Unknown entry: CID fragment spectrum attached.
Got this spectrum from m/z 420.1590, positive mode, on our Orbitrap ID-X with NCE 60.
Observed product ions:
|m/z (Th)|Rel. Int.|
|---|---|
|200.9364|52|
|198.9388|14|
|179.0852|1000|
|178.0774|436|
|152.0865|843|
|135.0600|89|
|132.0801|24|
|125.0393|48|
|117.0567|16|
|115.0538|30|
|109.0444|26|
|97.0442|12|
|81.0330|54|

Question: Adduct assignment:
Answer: [M+H]+
Question: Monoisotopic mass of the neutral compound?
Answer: 419.1533
Question: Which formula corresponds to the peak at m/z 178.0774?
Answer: C14H10+
Question: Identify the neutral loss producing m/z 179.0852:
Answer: C11H12FNO4
Question: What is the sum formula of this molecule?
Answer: C25H22FNO4
Question: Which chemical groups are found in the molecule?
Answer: carboxylic acid, carbamate, benzene ring, aryl fluoride
Question: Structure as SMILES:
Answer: CC(Cc1ccccc1F)(NC(=O)OCC1c2ccccc2-c2ccccc21)C(=O)O
